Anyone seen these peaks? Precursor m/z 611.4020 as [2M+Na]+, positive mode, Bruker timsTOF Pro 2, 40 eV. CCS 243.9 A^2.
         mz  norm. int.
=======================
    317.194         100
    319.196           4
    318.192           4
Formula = C15H26N4O2
Fragments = 317.194 C15H26N4NaO2+
